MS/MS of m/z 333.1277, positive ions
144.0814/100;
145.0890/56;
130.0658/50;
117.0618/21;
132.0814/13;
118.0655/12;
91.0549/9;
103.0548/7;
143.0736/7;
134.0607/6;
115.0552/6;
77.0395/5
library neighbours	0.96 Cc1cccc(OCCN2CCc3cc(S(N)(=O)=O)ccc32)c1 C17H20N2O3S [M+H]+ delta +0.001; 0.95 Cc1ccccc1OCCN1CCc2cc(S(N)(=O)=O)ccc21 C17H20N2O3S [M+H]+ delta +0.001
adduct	[M+H]+
formula	C17H20N2O3S
fragments	145.0890 C10H11N+, 144.0814 C10H10N+, 132.0814 C9H10N+, 130.0658 C9H8N+, 118.0655 C8H8N+
smiles	Cc1ccc(OCCN2CCc3cc(S(N)(=O)=O)ccc32)cc1
instrument	Bruker timsTOF Pro 2
collision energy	60 eV
ccs	186.0
